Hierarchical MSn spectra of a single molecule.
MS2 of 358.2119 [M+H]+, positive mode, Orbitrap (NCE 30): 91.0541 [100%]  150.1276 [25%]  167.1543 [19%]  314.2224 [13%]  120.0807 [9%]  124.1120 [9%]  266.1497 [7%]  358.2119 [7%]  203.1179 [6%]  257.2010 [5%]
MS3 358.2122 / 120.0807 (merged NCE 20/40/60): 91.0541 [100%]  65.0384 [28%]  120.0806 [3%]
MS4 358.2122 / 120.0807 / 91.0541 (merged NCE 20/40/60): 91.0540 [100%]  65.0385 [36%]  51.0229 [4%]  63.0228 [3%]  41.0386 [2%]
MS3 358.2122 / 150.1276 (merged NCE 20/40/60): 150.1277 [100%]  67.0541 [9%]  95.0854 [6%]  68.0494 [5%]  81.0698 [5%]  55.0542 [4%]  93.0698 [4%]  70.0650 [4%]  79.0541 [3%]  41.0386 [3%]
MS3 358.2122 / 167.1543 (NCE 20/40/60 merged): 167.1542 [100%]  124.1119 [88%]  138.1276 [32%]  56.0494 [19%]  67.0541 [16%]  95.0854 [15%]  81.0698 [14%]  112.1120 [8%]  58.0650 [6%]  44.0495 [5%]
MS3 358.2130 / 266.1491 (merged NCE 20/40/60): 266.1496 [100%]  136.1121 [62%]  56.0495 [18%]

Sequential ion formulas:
C20H28N3O3+, minus C12H18N2O3 gives C8H10N+, minus CH3N gives C7H7+
C20H28N3O3+, minus C10H12N2O3 gives C10H16N+
C20H28N3O3+, minus C10H9NO3 gives C10H19N2+
C20H28N3O3+, minus C7H8 gives C13H20N3O3+
{"formula": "C20H27N3O3", "smiles": "O=C(NCC(=O)N1CC(N2CC3CCCC3C2)C1)OCc1ccccc1"}
